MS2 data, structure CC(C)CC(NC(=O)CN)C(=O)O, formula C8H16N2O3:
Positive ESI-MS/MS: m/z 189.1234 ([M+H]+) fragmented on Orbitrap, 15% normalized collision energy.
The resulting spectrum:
189.1233;16[C8H17N2O3+] 171.1127;4[C8H15N2O2+]
143.1177;81[C7H15N2O+] 132.1016;100[C6H14NO2+]
86.0960;67[C5H12N+]
